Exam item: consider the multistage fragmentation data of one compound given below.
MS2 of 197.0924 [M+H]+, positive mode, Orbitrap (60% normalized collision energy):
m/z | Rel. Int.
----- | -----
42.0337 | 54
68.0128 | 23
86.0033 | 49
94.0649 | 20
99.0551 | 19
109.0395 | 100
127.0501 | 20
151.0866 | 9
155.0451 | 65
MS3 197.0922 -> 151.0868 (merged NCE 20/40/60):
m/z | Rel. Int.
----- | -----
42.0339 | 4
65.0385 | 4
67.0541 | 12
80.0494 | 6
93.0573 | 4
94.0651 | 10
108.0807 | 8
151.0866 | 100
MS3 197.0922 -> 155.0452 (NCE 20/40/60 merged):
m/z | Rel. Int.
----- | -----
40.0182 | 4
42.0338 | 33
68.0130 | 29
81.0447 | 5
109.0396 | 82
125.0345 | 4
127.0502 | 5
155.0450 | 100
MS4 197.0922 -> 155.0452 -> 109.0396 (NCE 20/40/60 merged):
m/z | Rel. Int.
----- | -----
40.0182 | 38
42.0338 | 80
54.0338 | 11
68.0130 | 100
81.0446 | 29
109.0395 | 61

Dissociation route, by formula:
C9H13N2O3+ -(CH2O2)-> C8H11N2O+
C9H13N2O3+ -(C3H6)-> C6H7N2O3+ -(CH2O2)-> C5H5N2O+
Question: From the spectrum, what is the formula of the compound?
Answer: C9H12N2O3
Question: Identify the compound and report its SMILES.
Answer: Cn1c(C(=O)O)c2n(c1=O)CCCC2
Question: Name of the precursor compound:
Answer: 2-methyl-3-oxo-2H,3H,5H,6H,7H,8H-imidazo[1,5-a]pyridine-1-carboxylic acid
